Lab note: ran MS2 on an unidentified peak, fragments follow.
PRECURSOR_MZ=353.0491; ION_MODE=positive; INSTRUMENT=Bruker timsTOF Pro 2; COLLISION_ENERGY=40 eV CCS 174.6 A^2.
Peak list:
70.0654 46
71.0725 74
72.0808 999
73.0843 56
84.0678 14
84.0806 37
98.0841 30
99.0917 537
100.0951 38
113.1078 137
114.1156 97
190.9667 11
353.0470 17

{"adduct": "[M+H]+", "formula": "C13H18Cl2N2O3S", "smiles": "CCN1CCN(S(=O)(=O)c2ccc(Cl)c(Cl)c2OC)CC1", "name": "1-(3,4-dichloro-2-methoxybenzenesulfonyl)-4-ethylpiperazine"}
